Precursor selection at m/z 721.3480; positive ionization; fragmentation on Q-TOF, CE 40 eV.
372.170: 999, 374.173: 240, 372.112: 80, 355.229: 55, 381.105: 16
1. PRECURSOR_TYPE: [2M+Na]+
2. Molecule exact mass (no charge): 349.1790
3. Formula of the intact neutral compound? C21H23N3O2
4. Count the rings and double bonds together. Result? 12
